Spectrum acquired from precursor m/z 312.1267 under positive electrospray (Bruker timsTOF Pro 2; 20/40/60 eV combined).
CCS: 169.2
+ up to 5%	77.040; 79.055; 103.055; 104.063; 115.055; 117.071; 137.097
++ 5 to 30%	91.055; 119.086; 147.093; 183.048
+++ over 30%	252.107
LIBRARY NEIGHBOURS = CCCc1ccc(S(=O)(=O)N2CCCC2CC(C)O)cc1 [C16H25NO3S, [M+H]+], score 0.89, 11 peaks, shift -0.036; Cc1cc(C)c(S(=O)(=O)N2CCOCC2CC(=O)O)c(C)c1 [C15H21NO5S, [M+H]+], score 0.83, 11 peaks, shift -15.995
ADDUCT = [M+H]+
CANDIDATE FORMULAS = C15H21NO4S (+0.9 ppm), C10H19ClF5N3 (+2.1 ppm), C16H14FN5O (+3.8 ppm), C15H22ClN3S (-9.2 ppm); 36 CHNOPSFCl formulas within 10 ppm
FORMULA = C15H21NO4S
FRAGMENTS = 252.107 C13H18NO2S+, 183.048 C9H11O2S+, 119.086 C9H11+, 117.071 C9H9+, 91.055 C7H7+
DIAGNOSTIC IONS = 91.055 = benzyl/tropylium
SMILES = CC(C)c1ccc(S(=O)(=O)N2CCCC2CC(=O)O)cc1
